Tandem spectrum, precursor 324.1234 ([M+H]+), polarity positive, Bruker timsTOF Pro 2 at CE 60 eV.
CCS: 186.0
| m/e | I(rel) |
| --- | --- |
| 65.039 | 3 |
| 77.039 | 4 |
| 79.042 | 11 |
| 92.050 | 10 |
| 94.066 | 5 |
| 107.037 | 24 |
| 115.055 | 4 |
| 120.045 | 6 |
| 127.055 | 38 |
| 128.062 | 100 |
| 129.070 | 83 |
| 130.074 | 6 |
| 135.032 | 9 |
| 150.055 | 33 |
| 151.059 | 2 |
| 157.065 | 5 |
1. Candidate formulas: C19H17NO4 (+1.1 ppm), C13H26NO2PS2 (+5.8 ppm), C10H16F3N7S (+6.6 ppm); 52 CHNOPSFCl formulas within 10 ppm
2. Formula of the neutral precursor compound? C19H17NO4
3. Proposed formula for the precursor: C19H18NO4+
4. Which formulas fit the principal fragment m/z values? 129.070 C10H9+; 128.062 C10H8+; 127.055 C10H7+
5. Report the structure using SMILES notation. COc1cc(NC(=O)C2C3Cc4ccccc4C32)ccc1C(=O)O
6. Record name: 4-{1H,1aH,6H,6aH-cyclopropa[a]indene-1-amido}-2-methoxybenzoic acid
